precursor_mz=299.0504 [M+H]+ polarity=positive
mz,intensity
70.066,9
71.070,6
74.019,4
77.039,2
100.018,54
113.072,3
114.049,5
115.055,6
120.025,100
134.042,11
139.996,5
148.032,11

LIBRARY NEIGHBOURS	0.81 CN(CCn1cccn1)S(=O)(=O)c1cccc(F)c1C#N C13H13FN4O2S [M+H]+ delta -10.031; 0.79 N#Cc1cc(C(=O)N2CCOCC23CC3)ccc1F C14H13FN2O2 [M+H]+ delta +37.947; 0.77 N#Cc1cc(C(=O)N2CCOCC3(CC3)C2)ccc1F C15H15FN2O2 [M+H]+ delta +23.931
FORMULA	C12H11FN2O4S
FRAGMENTS	139.996 C6H3FNS+; 120.025 C7H3FN+; 100.018 C7H2N+; 70.066 C4H8N+
SMILES	C=CCN(CC(=O)O)S(=O)(=O)c1cccc(F)c1C#N
INSTRUMENT	Bruker timsTOF Pro 2
COLLISION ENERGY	60 eV
CCS	157.6
